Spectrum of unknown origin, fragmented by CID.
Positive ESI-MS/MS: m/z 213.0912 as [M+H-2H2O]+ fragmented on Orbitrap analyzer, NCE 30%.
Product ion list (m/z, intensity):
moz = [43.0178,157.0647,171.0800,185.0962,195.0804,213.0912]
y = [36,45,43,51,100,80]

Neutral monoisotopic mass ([M+H-2H2O]+): 213.0912 + 35.0139 = 248.1051 Da
Q: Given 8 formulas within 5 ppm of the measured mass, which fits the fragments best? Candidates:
C14H16O4 +0.8 ppm, 100%
C11H17FO5 -3.8 ppm, 13%
C8H17N4O3P +4.9 ppm, 45%
Under C14H16O4, m/z 185.0962 reads as C13H13O+; under C8H17N4O3P it has no valid formula.
The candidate C14H16O4 wins on explained fragment intensity; error +0.8 ppm, RDBE 7.
Product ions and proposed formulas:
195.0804 C14H11O+, loss of water (H2O)
185.0962 C13H13O+, loss of carbon monoxide (CO)
171.0800 C12H11O+, loss of C2H2O
157.0647 C11H9O+, loss of C3H4O
43.0178 C2H3O+, loss of C12H10O
Record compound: 3-(4-Oxopentyl)-8-hydroxy-3,4-dihydro-1H-2-benzopyran-1-one [C14H16O4] CC(=O)CCCC1Cc2cccc(O)c2C(=O)O1
Which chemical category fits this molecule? Organoheterocyclic compounds > Benzopyrans > 2-benzopyrans
Identify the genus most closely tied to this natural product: Penicillium
